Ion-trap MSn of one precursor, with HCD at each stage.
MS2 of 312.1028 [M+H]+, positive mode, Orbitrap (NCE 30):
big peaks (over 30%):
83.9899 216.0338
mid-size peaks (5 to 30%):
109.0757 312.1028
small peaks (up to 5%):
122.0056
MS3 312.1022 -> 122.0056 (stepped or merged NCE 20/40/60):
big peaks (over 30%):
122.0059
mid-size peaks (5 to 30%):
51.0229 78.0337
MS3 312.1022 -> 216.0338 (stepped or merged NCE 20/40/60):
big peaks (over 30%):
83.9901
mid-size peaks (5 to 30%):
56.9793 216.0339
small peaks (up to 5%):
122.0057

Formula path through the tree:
C14H14N7S+ -(C5H8N2)-> C9H6N5S+
Q: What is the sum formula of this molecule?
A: C14H13N7S
Q: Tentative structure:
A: Cc1cc(C)n(Cc2nnc3sc(-c4ccncc4)nn23)n1
